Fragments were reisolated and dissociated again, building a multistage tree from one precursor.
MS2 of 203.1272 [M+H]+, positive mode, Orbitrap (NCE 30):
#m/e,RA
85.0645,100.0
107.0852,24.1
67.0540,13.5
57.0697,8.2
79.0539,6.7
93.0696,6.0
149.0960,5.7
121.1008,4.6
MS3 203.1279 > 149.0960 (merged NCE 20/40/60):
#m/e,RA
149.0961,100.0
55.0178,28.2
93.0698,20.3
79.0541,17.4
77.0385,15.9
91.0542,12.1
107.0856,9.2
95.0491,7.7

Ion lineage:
C10H19O4+ -(H6O3)-> C10H13O+
Q: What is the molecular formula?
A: C10H18O4
Q: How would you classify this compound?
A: Lipids and lipid-like molecules > Fatty Acyls > Fatty alcohols
Q: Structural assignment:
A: O1C(=O)CCC1CC(O)CCC(C)O
